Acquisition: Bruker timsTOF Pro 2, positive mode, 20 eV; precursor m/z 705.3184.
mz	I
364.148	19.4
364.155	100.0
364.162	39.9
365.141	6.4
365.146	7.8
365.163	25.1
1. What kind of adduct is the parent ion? [2M+Na]+
2. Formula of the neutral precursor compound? C18H20FN5O
